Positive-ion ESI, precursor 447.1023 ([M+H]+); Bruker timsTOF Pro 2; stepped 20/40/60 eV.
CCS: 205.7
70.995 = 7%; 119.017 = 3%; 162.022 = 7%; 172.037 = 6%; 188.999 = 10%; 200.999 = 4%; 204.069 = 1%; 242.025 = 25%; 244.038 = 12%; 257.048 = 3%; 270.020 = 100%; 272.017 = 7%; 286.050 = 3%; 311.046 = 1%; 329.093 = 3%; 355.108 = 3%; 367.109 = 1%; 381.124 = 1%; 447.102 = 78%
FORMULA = C19H21F3N2O3S2
SMILES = CCCN(C(=O)c1sc(-c2ccc(C(F)(F)F)cc2)nc1C)C1CCS(=O)(=O)C1
